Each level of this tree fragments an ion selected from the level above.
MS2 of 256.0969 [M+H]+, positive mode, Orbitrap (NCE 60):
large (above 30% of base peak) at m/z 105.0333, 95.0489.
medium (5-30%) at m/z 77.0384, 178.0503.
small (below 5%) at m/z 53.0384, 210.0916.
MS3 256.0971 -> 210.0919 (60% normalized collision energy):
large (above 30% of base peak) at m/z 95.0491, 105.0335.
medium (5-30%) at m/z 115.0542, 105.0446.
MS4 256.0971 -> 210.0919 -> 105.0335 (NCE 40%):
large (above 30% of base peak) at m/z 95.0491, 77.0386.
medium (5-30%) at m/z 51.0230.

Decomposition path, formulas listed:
C15H14NO3+ -(CH2O2)-> C14H12NO+ -(C7H7N)-> C7H5O+
{"formula": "C15H13NO3", "class": "Organooxygen compounds / Carbonyl compounds", "smiles": "O=C(c1ccccc1)c1ccc2n1CCC2C(=O)O", "name": "Ketorolac"}
